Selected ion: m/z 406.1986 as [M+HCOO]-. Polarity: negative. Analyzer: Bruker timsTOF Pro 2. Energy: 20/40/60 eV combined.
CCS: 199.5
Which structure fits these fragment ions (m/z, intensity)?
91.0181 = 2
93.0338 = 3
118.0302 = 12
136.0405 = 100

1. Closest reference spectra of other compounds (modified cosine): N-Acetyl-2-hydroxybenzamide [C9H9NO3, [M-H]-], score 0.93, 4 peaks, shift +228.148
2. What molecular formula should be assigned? C19H27N3O4
3. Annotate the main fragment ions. 136.0405 C7H6NO2-, 118.0302 C7H4NO-, 93.0338 C6H5O-
4. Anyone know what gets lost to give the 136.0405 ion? C13H22N2O4
5. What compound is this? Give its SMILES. CCCC(=O)NC1CCCN(C(=O)CCOc2ccccc2C(N)=O)C1
